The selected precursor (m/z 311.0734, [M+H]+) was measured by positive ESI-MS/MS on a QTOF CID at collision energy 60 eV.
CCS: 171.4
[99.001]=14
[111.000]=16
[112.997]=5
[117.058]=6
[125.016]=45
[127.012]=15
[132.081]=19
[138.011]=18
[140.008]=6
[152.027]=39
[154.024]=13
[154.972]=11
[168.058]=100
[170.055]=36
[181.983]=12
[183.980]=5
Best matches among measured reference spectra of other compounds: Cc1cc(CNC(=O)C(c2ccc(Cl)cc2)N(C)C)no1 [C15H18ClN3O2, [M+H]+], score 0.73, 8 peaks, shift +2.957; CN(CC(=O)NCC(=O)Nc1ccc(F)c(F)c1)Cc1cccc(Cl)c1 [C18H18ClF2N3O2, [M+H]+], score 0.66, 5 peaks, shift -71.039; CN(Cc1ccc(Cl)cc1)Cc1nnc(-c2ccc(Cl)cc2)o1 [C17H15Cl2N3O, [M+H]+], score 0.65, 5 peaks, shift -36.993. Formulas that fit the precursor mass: C13H15ClN4OS (+2.0 ppm), C18H12ClFN2 (-3.8 ppm), C10H15FN2O6S (+8.5 ppm); 70 CHNOPSFCl formulas within 10 ppm. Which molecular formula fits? C13H15ClN4OS. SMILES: Cc1nnc(NC(=O)C(c2ccc(Cl)cc2)N(C)C)s1.
